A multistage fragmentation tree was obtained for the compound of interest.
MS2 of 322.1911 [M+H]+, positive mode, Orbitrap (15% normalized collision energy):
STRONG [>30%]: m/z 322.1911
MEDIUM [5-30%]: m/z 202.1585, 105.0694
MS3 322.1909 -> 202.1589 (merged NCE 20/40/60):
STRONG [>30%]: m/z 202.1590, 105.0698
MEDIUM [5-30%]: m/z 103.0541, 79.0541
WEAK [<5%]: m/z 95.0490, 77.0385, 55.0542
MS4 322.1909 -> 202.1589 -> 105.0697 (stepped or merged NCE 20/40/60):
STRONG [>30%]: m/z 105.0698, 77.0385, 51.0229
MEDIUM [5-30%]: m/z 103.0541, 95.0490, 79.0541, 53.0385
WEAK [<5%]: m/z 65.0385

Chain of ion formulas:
C20H24N3O+ -(C6H4N2O)-> C14H20N+ -(C6H11N)-> C8H9+
Write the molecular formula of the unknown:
C20H23N3O
Structure, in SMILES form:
Cc1ccccc1CN1CCCC(COc2cc(C#N)ccn2)C1
